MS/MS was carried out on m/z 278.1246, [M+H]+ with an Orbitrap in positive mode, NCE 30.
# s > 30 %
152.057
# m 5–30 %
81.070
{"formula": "C12H15N5O3", "fragments": "152.057 C5H6N5O+; 81.070 C6H9+", "diagnostic_ions": "152.057 = protonated guanine", "smiles": "C=C1C(CO)C(O)CC1n1cnc2c(=O)nc(N)[nH]c21", "name": "Entecavir"}
